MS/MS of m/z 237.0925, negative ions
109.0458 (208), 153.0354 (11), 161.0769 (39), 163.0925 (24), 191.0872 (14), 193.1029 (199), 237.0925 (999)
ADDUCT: [M-H]-
FORMULA: C13H15FO3
NEUTRAL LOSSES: CO2 (carbon dioxide) to 193.1029
SMILES: O=C(O)C1(Cc2ccc(F)cc2)CCCCO1
INSTRUMENT: Orbitrap ID-X
COLLISION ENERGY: NCE 20
